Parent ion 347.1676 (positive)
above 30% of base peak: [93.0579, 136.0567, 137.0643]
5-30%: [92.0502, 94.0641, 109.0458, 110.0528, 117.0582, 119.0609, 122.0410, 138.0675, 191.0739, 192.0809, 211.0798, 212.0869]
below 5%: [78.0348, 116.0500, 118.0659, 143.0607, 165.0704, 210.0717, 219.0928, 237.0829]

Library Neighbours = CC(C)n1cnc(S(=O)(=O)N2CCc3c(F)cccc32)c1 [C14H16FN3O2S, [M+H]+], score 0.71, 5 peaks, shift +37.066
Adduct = [M+H]+
Neutral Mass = 346.1594
Formula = C21H19FN4
Fragments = 137.0643 C8H8FN+, 136.0567 C8H7FN+, 92.0502 C6H6N+
Diagnostic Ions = 109.0458 = fluorobenzyl
Smiles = Fc1ccc(C(Cn2cnc3ccccc32)NCc2ccccn2)cc1
Instrument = Bruker timsTOF Pro 2
Collision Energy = 60 eV
Ccs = 180.0
